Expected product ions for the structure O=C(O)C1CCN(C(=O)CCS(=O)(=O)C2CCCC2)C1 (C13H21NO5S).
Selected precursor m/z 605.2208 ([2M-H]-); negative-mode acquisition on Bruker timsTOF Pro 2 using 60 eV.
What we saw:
ProductMz;Rel. Int.
63.961;3
124.076;10
133.033;100
168.067;52
Ion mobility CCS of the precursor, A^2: 247.4
